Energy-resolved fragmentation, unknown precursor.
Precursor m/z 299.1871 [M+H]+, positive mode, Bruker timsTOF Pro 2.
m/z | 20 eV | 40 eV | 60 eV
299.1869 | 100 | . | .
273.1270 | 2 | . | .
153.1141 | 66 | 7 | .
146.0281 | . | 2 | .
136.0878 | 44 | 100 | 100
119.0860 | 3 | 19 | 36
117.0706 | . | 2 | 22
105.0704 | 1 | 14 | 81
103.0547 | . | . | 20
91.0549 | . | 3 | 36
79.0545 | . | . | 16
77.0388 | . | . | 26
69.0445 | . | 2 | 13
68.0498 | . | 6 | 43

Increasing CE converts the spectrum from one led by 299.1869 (C17H23N4O+) to one led by 136.0878 (C7H10N3+).
Q: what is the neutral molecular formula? C17H22N4O. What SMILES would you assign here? Cc1cccc(CCC(=O)NC2CCCn3nc(C)nc32)c1.
